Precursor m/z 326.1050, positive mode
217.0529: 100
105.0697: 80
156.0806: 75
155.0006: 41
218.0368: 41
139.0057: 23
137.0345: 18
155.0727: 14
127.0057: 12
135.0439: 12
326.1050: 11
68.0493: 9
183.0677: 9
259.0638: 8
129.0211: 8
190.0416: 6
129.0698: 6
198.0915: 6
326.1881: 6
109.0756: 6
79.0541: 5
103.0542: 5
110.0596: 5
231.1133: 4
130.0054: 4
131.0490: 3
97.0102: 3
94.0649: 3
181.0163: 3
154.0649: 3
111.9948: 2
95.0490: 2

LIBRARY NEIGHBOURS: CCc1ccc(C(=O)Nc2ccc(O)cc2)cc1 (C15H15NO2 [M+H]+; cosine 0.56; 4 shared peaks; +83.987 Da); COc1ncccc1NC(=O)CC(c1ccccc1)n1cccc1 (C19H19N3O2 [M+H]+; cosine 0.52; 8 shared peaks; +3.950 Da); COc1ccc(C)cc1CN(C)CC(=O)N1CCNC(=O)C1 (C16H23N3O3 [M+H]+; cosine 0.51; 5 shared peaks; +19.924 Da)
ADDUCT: [M+H]+
FORMULA: C18H16ClN3O
GROUPS: amide; benzene ring; pyridine; aryl chloride
SMILES: O=C(CC(c1ccccc1)n1cccc1)Nc1ccc(Cl)nc1
NAME: EiM08-39230
INSTRUMENT: Orbitrap ID-X
COLLISION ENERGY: stepped or merged NCE 20/30/60
